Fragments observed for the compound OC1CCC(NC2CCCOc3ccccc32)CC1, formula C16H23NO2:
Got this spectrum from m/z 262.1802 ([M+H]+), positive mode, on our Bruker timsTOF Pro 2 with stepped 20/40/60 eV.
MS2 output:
strong (>30%): 91.055 [C7H7+] 147.081 [C10H11O+]
medium (5-30%): 107.050 [C7H7O+] 119.086 [C9H11+] 132.057 [C9H8O+]
weak (<5%): 77.039 [C6H5+] 79.055 [C6H7+] 116.108 [C6H14NO+] 117.071 [C9H9+] 128.062 [C10H8+] 129.070 [C10H9+] 131.050 [C9H7O+]
